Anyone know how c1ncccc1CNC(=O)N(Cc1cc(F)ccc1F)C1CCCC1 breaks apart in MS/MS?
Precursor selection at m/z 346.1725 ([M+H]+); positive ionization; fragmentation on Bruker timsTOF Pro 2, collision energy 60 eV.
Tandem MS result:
High, >30%: 135.0559 [C7H7N2O+] 93.0575 [C6H7N+]
Mid, 5-30%: 127.0360 [C7H5F2+] 92.0498 [C6H6N+]
